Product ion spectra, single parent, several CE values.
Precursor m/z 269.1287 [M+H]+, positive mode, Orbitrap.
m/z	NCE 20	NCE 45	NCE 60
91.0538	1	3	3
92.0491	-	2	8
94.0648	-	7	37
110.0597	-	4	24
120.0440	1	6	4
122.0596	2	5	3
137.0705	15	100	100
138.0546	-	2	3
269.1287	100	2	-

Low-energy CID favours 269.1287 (C16H17N2O2+), whereas high-energy CID favours 137.0705 (C7H9N2O+).
- Best-fit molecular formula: C16H16N2O2
- Write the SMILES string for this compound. Cc1ccc(C(=O)NC2c3ccccc3CC2O)cn1
